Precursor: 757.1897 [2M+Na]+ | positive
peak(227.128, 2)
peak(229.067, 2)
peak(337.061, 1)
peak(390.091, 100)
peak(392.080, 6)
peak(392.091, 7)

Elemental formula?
C16H18FN3O4S
Which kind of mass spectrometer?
Bruker timsTOF Pro 2
CE:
40 eV
Collision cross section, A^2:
272.9
